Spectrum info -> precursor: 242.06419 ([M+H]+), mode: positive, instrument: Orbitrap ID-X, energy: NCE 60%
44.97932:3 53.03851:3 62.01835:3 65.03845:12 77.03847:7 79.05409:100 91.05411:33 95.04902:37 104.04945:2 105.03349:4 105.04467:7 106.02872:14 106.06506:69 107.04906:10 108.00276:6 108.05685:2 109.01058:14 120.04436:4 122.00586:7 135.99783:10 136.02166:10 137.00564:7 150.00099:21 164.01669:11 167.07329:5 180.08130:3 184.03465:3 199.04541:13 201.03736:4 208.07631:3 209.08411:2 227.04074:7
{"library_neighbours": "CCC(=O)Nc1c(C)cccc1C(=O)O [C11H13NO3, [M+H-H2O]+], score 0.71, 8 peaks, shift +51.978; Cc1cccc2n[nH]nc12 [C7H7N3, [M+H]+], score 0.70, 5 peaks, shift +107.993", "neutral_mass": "241.0561", "formula": "C14H11NOS", "precursor_ion": "C14H12NOS+", "fragments": "150.00099 C7H4NOS+; 91.05411 C7H7+; 79.05409 C6H7+", "class": "Organoheterocyclic compounds > Benzothiazoles", "smiles": "Cc1ccc(-n2sc3ccccc3c2=O)cc1", "name": "PBIT"}
